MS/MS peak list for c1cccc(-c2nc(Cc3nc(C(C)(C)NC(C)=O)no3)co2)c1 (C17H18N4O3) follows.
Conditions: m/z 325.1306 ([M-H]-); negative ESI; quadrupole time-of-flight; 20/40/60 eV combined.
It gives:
120.0205 11 C5H2N3O-
130.0533 32
144.0448 23 C9H6NO-
144.0559 6 C8H6N3-
184.0404 24
196.0510 19 C11H6N3O-
197.0607 14
197.0650 4
199.0499 44
199.0556 10
225.0550 100
283.1198 7 C15H15N4O2-
325.1289 13 C17H17N4O3-
CCS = 186.3
